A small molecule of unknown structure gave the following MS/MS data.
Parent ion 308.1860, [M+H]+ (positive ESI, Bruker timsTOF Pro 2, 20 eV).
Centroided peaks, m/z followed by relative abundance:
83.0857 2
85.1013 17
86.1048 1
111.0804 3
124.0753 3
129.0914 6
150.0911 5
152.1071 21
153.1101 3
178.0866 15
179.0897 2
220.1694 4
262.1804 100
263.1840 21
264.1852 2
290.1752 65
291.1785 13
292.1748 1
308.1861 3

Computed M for [M+H]+: 308.1860 - 1.0073 = 307.1787
At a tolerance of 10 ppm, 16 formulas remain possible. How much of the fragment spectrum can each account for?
C10H25N7O2S -1.0 ppm, 78%
C17H25NO4 +1.2 ppm, 85%
C11H26N5O3P +4.5 ppm, 78%
C17H25NO4 explains the most fragment signal, so it is taken as the formula (+1.2 ppm, 6 rings plus double bonds).
Candidate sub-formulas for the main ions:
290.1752 C17H24NO3+, loss of water (H2O)
262.1804 C16H24NO2+, loss of formic acid (or H2O + CO) (CH2O2)
178.0866 C10H12NO2+, loss of C7H14O2
152.1071 C9H14NO+, loss of C8H12O3
85.1013 C6H13+, loss of C11H13NO4
Proposed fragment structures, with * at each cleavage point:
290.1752 *C(=O)C(CC)(CC)CC(=O)Nc1ccc(C)c(OCC)c1
262.1804 *C(CC)(CC)CC(=O)Nc1ccc(C)c(OCC)c1
178.0866 *C(=O)Nc1ccc(C)c(OCC)c1
152.1071 *Nc1ccc(C)c(OCC)c1
Thus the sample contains 3-[(3-ethoxy-4-methylphenyl)carbamoyl]-2,2-diethylpropanoic acid (C17H25NO4), drawn as CCOc1cc(NC(=O)CC(CC)(CC)C(=O)O)ccc1C.
